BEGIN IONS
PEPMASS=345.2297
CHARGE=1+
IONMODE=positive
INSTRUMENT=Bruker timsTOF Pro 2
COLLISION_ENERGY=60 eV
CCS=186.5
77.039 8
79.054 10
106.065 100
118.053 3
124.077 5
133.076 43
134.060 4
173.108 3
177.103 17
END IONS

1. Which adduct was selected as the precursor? [M+H]+
2. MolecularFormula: C19H28N4O2
3. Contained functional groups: amide; urea; pyridine; piperazine
4. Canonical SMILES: CCc1ccnc(C(=O)N2CCN(C(=O)NC3CCCCC3)CC2)c1
